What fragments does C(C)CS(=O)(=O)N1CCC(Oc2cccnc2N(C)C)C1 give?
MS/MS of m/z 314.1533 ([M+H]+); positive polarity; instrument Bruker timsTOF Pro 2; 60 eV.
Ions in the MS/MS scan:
strong (>30%): 124.0636 [C6H8N2O+] 96.0447 [C5H6NO+] 139.0870 [C7H11N2O+]
medium (5-30%): 95.0370 [C5H5NO+] 123.0557 [C6H7N2O+] 109.0526 [C6H7NO+] 70.0655 [C4H8N+] 137.0714 [C7H9N2O+] 80.0498 [C5H6N+]
weak (<5%): 68.0501 [C4H6N+] 78.0342 [C5H4N+] 67.0422 [C4H5N+] 121.0763 [C7H9N2+] 79.0413 [C5H5N+] 94.0653 [C6H8N+] 94.0290 [C5H4NO+]
Ion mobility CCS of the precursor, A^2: 165.3
